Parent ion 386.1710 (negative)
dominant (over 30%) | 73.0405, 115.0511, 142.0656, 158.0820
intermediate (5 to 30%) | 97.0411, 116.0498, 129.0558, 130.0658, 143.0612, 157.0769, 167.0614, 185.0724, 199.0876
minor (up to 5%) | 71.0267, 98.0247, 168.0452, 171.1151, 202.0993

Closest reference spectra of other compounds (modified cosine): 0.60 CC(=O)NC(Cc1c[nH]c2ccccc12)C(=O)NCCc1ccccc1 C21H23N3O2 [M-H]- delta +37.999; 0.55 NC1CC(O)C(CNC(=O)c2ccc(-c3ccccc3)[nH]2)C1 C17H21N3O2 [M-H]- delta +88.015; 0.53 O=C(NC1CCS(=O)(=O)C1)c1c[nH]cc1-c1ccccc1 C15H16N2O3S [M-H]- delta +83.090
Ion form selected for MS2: [M-H]-
MONOISOTOPIC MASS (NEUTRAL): 387.1794
Predicted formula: C20H25N3O5
Write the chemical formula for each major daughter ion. 185.0724 C11H9N2O-, 158.0820 C7H12NO3-, 142.0656 C10H8N-, 115.0511 C4H7N2O2-, 97.0411 C4H5N2O-
Compute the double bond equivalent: 10
Which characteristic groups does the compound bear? carboxylic acid, amide, benzene ring, indole
Which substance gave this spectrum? 4-{[2-acetamido-3-(1H-indol-3-yl)propanamido]methyl}oxane-4-carboxylic acid
Compound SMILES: CC(=O)NC(Cc1c[nH]c2ccccc12)C(=O)NCC1(C(=O)O)CCOCC1
Instrument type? Bruker timsTOF Pro 2
CE: 60 eV
Collision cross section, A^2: 186.4
